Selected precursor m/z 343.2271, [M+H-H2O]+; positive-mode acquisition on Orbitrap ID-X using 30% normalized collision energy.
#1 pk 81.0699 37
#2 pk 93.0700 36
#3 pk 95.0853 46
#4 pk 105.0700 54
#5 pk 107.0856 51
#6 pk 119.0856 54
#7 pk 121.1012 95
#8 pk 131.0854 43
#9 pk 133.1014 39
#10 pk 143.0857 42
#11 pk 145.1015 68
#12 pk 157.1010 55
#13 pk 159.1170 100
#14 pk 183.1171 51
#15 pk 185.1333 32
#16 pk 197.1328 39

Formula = C22H32O4
Name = Iloprost
Smiles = CC#CCC(C)C(O)C=CC1C(O)CC2CC(=CCCCC(=O)O)CC21
